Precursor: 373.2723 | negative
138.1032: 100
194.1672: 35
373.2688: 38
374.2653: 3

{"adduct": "[M-H]-", "neutral_mass": "374.2794", "candidate_formulas": "C20H34N6O (+0.4 ppm), C19H38N2O5 (+4.0 ppm), C19H39ClN4O (-4.4 ppm), C22H40F2S (-6.2 ppm), C21H39FO4 (-9.8 ppm); 15 CHNOPSFCl formulas within 10 ppm", "formula": "C20H34N6O", "fragments": "194.1672 C11H20N3-; 138.1032 C7H12N3-", "smiles": "CCC(NC(=O)Nc1cc(C(C)(C)C)nn1C(C)(C)C)c1cnn(CC)c1", "instrument": "Bruker timsTOF Pro 2", "collision_energy": "stepped 20/40/60 eV", "ccs": "215.8"}
